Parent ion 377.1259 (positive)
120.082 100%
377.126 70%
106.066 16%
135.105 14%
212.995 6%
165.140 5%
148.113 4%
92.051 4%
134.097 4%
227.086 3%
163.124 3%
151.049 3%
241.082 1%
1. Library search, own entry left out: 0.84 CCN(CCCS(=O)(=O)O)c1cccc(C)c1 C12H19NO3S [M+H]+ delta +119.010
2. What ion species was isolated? [M+H]+
3. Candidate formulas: C15H19F3N4O2S (+1.4 ppm), C20H16F4N2O (-3.3 ppm), C16H21FO9 (+4.4 ppm), C12H26ClN2O7P (+5.3 ppm), C19H21ClF4O (-8.2 ppm); 131 CHNOPSFCl formulas within 10 ppm
4. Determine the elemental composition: C15H19F3N4O2S
5. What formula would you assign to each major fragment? 227.086 C10H15N2O2S+, 212.995 C5H4F3N2O2S+
6. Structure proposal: CC(C)C(CNS(=O)(=O)c1cnn(CC(F)(F)F)c1)c1cccnc1
7. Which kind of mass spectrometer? Bruker timsTOF Pro 2
8. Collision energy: 40 eV
9. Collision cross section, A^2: 185.9
